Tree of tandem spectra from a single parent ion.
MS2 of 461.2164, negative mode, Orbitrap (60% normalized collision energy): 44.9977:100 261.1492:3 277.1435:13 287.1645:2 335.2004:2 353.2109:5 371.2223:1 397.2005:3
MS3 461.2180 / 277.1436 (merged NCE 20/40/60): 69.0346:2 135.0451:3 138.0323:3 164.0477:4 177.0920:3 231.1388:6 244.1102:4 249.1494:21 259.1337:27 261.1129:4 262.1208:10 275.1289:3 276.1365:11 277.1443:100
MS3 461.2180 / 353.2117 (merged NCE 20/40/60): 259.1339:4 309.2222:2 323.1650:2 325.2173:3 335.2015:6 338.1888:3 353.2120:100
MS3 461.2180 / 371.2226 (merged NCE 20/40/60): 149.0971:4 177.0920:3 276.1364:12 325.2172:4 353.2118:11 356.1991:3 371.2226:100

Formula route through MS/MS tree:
C25H33O8-, minus C9H12O4 gives C16H21O4-
C25H33O8-, minus C2H4O5 gives C23H29O3-
C25H33O8-, minus C2H2O4 gives C23H31O4-
Ionization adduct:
[M+HCOO]-
So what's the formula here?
C24H32O6
Molecular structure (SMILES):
CC12CCC(O)CC1CCC1C2C(=O)C(O)C2(C)C(c3ccc(=O)oc3)CCC12O
Where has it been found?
Bufo gargarizans, Bufo bufo
